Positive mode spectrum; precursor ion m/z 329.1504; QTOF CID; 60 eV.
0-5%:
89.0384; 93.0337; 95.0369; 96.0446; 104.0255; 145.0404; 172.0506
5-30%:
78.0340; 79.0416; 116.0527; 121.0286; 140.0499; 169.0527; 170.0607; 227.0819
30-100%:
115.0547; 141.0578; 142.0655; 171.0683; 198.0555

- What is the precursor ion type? [M+H]+
- Top-ranked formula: C18H20N2O4
- Identify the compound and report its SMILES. COCC1CN(C(=O)c2ccc(Oc3cccnc3)cc2)CCO1
